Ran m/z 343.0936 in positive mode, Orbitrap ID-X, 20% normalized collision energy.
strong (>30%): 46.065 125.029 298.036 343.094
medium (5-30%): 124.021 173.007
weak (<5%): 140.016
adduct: [M+H]+
formula: C15H19FN2O2S2
smiles: Cc1cc(S(=O)(=O)NCC(c2ccsc2)N(C)C)ccc1F
